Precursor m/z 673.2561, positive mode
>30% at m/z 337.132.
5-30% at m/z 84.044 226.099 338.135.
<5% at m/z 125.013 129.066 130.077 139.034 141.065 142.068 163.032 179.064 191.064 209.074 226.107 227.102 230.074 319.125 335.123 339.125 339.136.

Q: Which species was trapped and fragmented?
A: [2M+H]+
Q: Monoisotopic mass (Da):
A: 336.1241
Q: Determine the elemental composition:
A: C17H21ClN2O3
Q: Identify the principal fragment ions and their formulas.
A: 226.099 C12H17ClNO+; 163.032 C10H8Cl+; 84.044 C4H6NO+
Q: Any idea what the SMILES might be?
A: O=C1CCC(C(=O)NCC2(c3cccc(Cl)c3)CCOCC2)N1
Q: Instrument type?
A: Bruker timsTOF Pro 2
Q: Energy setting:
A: 40 eV
Q: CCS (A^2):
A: 250.8
